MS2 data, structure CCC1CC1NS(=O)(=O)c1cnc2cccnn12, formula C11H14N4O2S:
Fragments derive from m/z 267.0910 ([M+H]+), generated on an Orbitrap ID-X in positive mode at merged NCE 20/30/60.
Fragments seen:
large (>30%):
120.0555, 199.0285, 267.0910
medium (5-30%):
42.0337, 79.0288, 93.0444, 97.0394, 119.0476
small (<5%):
56.0493, 67.0540, 80.0366, 84.0807, 135.0427, 166.0070, 184.0177
